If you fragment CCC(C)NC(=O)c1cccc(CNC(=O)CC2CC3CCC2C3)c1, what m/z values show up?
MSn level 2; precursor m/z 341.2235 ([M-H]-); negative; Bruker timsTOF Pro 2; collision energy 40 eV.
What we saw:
152.106 | 100 C9H14NO-
243.162 | 13 C16H21NO-
203.116 | 4 C12H15N2O-
